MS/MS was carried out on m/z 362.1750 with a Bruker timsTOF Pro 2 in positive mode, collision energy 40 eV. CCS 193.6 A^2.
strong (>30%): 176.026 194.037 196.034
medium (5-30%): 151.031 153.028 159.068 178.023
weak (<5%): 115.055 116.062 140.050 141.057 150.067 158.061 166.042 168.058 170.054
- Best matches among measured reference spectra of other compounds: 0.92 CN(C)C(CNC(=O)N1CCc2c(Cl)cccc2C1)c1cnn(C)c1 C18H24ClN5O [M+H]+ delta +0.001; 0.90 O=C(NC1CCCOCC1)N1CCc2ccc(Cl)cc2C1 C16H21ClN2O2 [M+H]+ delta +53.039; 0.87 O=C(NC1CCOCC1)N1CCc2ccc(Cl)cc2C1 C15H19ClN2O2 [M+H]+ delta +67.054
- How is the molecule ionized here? [M+H]+
- Which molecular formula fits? C18H24ClN5O
- Any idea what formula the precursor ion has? C18H25ClN5O+
- Main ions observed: 194.037 C10H9ClNO+, 176.026 C10H7ClN+, 168.058 C9H11ClN+, 151.031 C9H8Cl+, 150.067 C7H8N3O+
- Which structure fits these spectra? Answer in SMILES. CN(C)C(CNC(=O)N1CCc2ccc(Cl)cc2C1)c1cnn(C)c1
